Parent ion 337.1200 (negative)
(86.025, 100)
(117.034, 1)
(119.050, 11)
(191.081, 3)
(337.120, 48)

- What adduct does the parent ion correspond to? [M-H]-
- What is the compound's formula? C19H18N2O4
- Determine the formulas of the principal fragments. 119.050 C8H7O-; 86.025 C3H4NO2-
- Deduced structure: C(=O)(Nc1ccc(CN2CCOC2=O)cc1)C1Cc2ccccc2O1
- MS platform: Bruker timsTOF Pro 2
- Energy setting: stepped 20/40/60 eV
- CCS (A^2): 191.1
